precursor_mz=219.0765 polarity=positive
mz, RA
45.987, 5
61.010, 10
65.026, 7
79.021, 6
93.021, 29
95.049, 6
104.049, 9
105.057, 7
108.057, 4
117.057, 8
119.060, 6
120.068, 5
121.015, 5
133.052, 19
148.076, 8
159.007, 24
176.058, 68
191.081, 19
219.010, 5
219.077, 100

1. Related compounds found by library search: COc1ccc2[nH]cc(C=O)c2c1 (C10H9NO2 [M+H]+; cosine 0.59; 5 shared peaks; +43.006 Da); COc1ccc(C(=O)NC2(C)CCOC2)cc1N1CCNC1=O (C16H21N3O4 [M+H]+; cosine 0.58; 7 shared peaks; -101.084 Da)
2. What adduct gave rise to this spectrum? [M+H-H2O]+
3. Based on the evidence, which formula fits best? C11H12N2O4
4. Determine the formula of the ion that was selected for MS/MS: C11H11N2O3+
5. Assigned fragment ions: 191.081 C10H11N2O2+; 176.058 C9H8N2O2+; 148.076 C9H10NO+; 133.052 C8H7NO+; 119.060 C7H7N2+; 117.057 C8H7N+; 105.057 C7H7N+; 104.049 C7H6N+
6. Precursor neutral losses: CO (carbon monoxide) to 191.081
7. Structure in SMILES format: COc1ccc(C(=O)O)cc1N1CCNC1=O
8. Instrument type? Orbitrap ID-X, MSn scans merged into one pseudo-MS2
9. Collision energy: NCE 20/30/40/60 merged
